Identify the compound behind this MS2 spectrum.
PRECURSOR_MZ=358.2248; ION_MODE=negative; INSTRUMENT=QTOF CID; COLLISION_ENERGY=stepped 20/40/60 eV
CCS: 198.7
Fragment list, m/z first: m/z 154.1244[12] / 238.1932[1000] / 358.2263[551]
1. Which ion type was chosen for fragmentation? [M-H]-
2. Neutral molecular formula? C19H29N5O2
3. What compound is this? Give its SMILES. CC1CCCC(NC(=O)CN2CCN(C(=O)Nc3cccnc3)CC2)C1
4. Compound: 4-{[(3-methylcyclohexyl)carbamoyl]methyl}-N-(pyridin-3-yl)piperazine-1-carboxamide
